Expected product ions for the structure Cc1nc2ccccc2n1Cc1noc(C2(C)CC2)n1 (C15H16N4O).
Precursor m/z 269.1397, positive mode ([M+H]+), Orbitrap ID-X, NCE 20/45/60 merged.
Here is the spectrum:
>30% | 131.060, 132.068, 145.076, 269.140
5-30% | 55.054, 83.049, 92.049, 106.065, 133.076, 146.084, 172.087, 188.082
<5% | 79.054
